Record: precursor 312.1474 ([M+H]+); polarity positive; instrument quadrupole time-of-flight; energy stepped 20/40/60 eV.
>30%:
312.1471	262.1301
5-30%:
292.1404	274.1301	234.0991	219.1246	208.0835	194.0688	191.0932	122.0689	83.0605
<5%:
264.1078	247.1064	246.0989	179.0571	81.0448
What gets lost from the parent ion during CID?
FH (hydrogen fluoride) to 292.1404
Give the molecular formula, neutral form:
C13H18FN5O3
Give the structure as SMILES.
Cn1c(N2CCCC(F)(CO)C2)nc2c1c(=O)[nH]c(=O)n2C
